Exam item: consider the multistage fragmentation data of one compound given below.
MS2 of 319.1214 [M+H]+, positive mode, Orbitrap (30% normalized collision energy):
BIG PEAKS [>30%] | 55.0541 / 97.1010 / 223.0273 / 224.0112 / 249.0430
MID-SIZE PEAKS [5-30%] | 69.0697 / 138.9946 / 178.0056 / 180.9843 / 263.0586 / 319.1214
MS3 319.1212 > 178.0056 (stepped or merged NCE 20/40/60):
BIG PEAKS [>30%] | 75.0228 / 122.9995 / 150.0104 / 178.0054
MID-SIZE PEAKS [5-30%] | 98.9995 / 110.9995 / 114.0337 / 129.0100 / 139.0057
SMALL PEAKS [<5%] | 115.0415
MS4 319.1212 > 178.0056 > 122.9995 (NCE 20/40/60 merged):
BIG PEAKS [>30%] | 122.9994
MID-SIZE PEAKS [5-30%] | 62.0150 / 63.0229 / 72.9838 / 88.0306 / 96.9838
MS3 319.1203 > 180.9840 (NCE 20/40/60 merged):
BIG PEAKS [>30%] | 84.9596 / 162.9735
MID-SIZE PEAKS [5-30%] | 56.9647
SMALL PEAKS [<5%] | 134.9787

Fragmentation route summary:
C17H20ClN2O2+ -(C8H15NO)-> C9H5ClNO+ -(C2HNO)-> C7H4Cl+
FORMULA	C17H19ClN2O2
SMILES	CC1CCCC(C)N1C(=O)c1cc(-c2ccccc2Cl)on1
